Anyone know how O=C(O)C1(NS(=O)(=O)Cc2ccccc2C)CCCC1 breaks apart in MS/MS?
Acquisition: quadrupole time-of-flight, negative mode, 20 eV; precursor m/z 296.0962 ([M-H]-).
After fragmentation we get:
296.0967 | 41
184.0439 | 16
169.0332 | 16
149.0606 | 2
128.0718 | 100
63.9633 | 2
Collision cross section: 167.1
